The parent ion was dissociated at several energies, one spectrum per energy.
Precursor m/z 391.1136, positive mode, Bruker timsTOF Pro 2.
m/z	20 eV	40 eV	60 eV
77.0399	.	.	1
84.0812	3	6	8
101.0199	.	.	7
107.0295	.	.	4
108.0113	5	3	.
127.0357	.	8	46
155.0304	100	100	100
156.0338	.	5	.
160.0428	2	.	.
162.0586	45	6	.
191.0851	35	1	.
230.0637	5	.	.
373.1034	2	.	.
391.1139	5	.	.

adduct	[M+H]+
fragments	191.0851 C7H15N2O2S+, 162.0586 C6H12NO2S+, 155.0304 C8H5F2O+, 127.0357 C7H5F2+
formula	C16H20F2N2O5S
smiles	Cc1cc(C(=O)N(CC(=O)O)C2CCN(S(C)(=O)=O)CC2)c(F)cc1F
name	2-[1-(2,4-difluoro-5-methylphenyl)-N-(1-methanesulfonylpiperidin-4-yl)formamido]acetic acid
